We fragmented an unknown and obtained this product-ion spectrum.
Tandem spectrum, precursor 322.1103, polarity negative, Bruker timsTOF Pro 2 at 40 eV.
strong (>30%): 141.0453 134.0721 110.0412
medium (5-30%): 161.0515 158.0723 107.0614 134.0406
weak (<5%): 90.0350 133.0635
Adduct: [M-H]-
Formula: C17H14FN5O
Smiles: O=C(Nc1cnc(C2CC2)nc1)c1cnn(-c2ccccc2F)c1
